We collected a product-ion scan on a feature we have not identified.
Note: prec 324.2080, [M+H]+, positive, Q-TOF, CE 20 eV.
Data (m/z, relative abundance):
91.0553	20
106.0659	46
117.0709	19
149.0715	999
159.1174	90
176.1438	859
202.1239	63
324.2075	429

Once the [M+H]+ adduct is accounted for, M = 324.2080 - 1.0073 = 323.2007 Da.
15 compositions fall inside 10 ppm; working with C20H25N3O (+3.0 ppm; RDBE 10).
Interpreting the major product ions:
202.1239 C13H16NO+, loss of C7H10N2
176.1438 C12H18N+, loss of C8H8N2O
159.1174 C12H15+, loss of C8H11N3O
149.0715 C8H9N2O+, loss of C12H17N
106.0659 C7H8N+, loss of C13H18N2O
Assigned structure Cc1cccc(CNC(=O)N2CC(C)(C)CC2c2ccccc2)n1; molecular formula C20H25N3O.
